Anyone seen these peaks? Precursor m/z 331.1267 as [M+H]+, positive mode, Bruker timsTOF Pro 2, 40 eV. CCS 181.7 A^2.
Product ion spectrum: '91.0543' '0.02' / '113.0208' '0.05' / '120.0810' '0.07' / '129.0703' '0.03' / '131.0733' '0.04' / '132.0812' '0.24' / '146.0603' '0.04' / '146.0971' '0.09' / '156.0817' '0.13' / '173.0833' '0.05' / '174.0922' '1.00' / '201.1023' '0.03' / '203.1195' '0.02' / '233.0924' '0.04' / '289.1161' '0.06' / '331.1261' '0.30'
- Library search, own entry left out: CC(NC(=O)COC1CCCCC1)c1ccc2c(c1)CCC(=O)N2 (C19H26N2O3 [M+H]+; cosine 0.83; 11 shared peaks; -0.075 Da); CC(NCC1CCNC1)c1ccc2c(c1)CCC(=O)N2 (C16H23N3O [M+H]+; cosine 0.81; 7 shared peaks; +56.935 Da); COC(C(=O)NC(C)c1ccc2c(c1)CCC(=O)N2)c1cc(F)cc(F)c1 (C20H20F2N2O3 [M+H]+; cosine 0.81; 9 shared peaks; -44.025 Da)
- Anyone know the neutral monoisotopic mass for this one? 330.1191
- Formula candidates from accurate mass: C15H17F3N2O3 (+0.9 ppm), C13H14F4N6 (-6.6 ppm), C12H21F3N2O3S (-9.3 ppm); 66 CHNOPSFCl formulas within 10 ppm
- Formula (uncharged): C15H17F3N2O3
- Any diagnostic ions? 91.0543 = benzyl/tropylium
- Identify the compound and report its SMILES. CC(NC(=O)COCC(F)(F)F)c1ccc2c(c1)CCC(=O)N2
- Name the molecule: N-[1-(2-oxo-1,2,3,4-tetrahydroquinolin-6-yl)ethyl]-2-(2,2,2-trifluoroethoxy)acetamide
